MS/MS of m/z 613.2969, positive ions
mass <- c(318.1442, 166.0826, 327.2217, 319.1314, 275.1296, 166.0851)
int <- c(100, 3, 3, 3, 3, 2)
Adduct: [2M+Na]+. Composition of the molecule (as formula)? C14H21N3O4. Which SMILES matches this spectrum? CC(C)c1cc(NC(=O)NC2CCC(C(=O)O)CC2)no1. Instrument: Bruker timsTOF Pro 2. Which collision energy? 20/40/60 eV combined. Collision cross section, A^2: 254.6.
